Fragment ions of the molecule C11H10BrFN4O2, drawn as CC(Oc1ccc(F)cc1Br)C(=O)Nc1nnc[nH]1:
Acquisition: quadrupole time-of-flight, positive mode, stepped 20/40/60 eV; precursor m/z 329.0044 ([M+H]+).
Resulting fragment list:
HIGH [over 30%]: 111.0671 | MID [5 to 30%]: 84.0439 85.0512 [C2H5N4+] 140.0697 329.0050 [C11H11BrFN4O2+] | LOW [up to 5%]: 109.0453 [C7H6F+] 111.0309 138.0479 139.0618 [C5H7N4O+] 216.9670 [C8H7BrFO+]
